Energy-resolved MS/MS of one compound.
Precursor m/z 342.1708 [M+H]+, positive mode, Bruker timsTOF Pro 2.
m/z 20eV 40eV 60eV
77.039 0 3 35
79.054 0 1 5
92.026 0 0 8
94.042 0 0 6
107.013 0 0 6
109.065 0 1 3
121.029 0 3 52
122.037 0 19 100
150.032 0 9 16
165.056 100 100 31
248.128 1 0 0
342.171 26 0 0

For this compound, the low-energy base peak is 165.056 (C9H9O3+) and the high-energy base peak is 122.037 (C7H6O2+).
fragments	165.056 C9H9O3+, 122.037 C7H6O2+, 121.029 C7H5O2+, 77.039 C6H5+
formula	C20H23NO4
smiles	c1ccc(OC)c(OC)c1C(=O)N1CCC(Oc2ccccc2)CC1
